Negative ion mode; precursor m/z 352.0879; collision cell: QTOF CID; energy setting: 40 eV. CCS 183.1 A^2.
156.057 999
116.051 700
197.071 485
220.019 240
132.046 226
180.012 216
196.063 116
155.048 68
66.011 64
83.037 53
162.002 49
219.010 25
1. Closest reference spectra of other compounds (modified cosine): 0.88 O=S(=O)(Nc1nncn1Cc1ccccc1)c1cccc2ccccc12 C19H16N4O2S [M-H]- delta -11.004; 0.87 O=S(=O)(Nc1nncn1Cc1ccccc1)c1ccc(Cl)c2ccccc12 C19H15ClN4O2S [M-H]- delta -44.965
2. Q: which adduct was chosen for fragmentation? [M-H]-
3. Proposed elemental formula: C17H15N5O2S
4. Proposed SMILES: Cc1cc(C#N)ccc1S(=O)(=O)Nc1nncn1Cc1ccccc1
